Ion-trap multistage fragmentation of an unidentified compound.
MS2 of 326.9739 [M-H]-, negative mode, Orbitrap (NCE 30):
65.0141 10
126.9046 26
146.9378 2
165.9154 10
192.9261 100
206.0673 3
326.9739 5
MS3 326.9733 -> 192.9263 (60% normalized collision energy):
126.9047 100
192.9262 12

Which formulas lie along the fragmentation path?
C10H8IN4O- -(C7H6N2O)-> C3H2IN2-
Q: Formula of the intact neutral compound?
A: C10H9IN4O
Q: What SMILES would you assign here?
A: c1(C(=O)NCc2ccccn2)[nH]ncc1I
